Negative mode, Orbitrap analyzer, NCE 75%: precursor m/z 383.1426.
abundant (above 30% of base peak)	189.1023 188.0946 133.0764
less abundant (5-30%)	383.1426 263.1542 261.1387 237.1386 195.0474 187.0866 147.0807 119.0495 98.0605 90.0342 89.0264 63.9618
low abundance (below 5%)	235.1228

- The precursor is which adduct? [M-H]-
- Suggest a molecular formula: C21H24N2O3S
- 2D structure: O=C1CCCCN1c1cccc(NS(=O)(=O)c2ccc3c(c2)CCCC3)c1
